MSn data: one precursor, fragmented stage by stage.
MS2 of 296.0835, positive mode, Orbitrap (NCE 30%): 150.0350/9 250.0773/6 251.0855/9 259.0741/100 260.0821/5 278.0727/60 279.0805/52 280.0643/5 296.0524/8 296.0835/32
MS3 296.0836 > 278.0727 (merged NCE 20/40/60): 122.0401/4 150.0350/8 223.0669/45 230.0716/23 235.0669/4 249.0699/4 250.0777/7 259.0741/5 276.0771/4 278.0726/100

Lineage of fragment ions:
C16H11FN3O2+ -(H2O)-> C16H9FN3O+
1. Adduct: [M+H]+
2. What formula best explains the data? C16H10FN3O2
3. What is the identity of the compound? 5'-fluoroindirubinoxime
4. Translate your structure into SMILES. O=Nc1c(-c2c(O)[nH]c3ccc(F)cc23)[nH]c2ccccc12
